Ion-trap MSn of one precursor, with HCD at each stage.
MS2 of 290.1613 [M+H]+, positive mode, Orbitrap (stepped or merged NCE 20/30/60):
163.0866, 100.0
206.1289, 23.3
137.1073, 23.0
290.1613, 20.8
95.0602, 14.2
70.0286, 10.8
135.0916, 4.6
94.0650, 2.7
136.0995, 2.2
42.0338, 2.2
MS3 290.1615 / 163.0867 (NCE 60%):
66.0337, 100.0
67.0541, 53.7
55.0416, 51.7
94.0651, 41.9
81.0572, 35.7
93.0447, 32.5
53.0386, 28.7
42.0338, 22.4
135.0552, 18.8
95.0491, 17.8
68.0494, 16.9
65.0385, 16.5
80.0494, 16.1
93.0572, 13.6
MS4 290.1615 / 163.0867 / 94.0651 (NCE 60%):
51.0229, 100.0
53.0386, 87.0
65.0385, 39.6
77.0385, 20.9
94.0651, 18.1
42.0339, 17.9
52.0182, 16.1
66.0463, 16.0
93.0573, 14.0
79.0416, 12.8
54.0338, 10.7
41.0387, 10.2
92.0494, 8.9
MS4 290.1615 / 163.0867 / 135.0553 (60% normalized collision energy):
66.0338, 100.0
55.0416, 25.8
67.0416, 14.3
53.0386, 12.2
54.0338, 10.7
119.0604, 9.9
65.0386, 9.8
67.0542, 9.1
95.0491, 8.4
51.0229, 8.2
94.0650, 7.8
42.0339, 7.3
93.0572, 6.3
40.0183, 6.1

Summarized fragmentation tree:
C14H20N5O2+, minus C5H9N3O gives C9H11N2O+, minus C2H4 gives C7H7N2O+
Give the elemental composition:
C14H19N5O2
Compound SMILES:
Cc1noc(C(C)NC(=O)c2c3c(nn2C)CCCC3)n1
